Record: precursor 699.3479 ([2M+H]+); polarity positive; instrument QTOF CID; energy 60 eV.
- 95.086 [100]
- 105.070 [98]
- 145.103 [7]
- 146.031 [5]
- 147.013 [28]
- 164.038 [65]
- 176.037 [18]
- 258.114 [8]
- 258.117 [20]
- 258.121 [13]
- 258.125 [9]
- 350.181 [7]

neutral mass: 349.1712
formula: C19H27NO3S
precursor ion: C38H55N2O6S2+
fragments: 164.038 C5H10NO3S+; 105.070 C8H9+; 95.086 C7H11+
smiles: Cc1ccccc1C1(CNC(=O)C2CCS(=O)(=O)C2)CCCCC1
